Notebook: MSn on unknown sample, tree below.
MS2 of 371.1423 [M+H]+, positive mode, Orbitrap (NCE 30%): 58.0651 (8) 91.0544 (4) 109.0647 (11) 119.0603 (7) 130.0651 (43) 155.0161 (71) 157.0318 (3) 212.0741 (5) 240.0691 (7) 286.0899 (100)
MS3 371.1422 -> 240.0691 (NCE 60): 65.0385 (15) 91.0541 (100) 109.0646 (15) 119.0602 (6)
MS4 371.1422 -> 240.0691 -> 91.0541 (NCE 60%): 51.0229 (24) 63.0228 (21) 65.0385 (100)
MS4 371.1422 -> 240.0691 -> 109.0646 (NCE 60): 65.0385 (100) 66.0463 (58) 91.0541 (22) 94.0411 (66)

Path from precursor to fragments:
C20H23N2O3S+ -(C9H9N)-> C11H14NO3S+ -(C4H7NO3S)-> C7H7+
- Predicted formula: C20H22N2O3S
- Structural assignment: Cc1ccc(S(=O)(=O)N2Cc3ccccc3CC2C(=O)N2CCC2)cc1
